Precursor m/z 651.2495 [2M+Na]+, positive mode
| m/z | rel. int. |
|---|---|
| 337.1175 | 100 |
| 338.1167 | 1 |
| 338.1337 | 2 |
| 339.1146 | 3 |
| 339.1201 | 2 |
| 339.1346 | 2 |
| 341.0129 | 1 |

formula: C14H22N2O4S
precursor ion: C28H44N4NaO8S2+
instrument: Bruker timsTOF Pro 2
collision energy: stepped 20/40 eV
ccs: 264.6
